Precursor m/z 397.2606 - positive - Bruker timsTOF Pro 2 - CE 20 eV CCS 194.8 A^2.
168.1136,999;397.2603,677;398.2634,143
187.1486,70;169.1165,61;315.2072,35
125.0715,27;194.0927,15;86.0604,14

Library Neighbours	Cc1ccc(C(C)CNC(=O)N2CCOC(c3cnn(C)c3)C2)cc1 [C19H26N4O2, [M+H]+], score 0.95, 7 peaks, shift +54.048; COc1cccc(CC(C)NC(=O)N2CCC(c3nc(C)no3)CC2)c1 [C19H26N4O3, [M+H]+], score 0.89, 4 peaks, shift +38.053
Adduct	[M+H]+
Formula	C23H32N4O2
Fragments	315.2072 C19H27N2O2+; 187.1486 C14H19+; 168.1136 C8H14N3O+
Name	N-[2-(4-cyclohexylphenyl)ethyl]-2-(1-methyl-1H-pyrazol-4-yl)morpholine-4-carboxamide
Smiles	N(CCc1ccc(C2CCCCC2)cc1)C(=O)N1CCOC(c2cnn(C)c2)C1
